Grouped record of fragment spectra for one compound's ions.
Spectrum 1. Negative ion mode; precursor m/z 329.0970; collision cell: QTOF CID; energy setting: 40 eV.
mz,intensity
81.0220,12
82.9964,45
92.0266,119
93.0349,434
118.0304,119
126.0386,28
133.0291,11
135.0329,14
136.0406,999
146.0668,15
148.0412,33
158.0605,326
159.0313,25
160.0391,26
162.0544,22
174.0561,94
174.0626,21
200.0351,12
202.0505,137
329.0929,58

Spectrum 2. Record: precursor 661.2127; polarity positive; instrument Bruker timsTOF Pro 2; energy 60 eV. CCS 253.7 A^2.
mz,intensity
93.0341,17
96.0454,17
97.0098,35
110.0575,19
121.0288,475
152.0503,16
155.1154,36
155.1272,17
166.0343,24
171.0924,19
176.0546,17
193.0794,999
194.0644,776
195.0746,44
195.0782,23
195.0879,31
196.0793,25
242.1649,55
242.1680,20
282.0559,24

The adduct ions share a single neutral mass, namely 330.1043 from 329.0970 as [M-H]-; 330.1027 from 661.2127 as [2M+H]+.
State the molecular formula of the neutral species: C17H18N2O3S. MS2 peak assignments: from the [M-H]- precursor, 202.0505 C11H8NO3-; 158.0605 C10H8NO-; 136.0406 C7H6NO2-; 118.0304 C7H4NO-; 93.0349 C6H5O-. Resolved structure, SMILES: CN1C(=O)CCC(NC(=O)c2cccc(O)c2)C1c1cccs1.
